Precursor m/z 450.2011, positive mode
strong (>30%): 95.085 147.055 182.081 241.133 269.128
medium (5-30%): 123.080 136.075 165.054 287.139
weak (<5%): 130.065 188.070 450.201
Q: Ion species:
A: [M+H]+
Q: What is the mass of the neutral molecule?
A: 449.1951
Q: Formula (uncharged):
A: C25H27N3O5
Q: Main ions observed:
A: 269.128 C16H17N2O2+, 241.133 C15H17N2O+, 182.081 C9H12NO3+, 165.054 C9H9O3+, 147.055 C8H7N2O+, 136.075 C8H10NO+, 123.080 C8H11O+, 95.085 C7H11+
Q: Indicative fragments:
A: 136.075 = tyrosine immonium
Q: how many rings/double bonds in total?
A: 14
Q: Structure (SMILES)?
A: O=C(NC(Cc1ccc(O)cc1)C(=O)O)C1CCC(Cn2cnc3ccccc3c2=O)CC1
Q: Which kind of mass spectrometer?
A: Orbitrap ID-X
Q: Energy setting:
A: 30% (normalized)
